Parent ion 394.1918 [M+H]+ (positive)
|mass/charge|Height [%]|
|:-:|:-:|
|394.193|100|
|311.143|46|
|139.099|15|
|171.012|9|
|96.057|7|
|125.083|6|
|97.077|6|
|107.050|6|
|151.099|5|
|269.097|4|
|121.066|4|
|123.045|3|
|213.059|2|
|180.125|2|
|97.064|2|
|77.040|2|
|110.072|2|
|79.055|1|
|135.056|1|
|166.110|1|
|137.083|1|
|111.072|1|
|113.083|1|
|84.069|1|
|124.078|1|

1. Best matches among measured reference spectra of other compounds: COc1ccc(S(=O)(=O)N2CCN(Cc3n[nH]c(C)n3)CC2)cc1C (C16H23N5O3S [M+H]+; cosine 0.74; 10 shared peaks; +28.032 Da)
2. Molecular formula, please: C18H27N5O3S
3. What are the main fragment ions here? 311.143 C15H23N2O3S+; 171.012 C7H7O3S+; 139.099 C6H11N4+
4. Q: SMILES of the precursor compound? O=S(=O)(c1ccc(OC(C)C)c(C)c1)N1CCN(Cc2n[nH]c(C)n2)CC1
5. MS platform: Bruker timsTOF Pro 2
6. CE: stepped 20/40/60 eV
7. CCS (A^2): 203.7
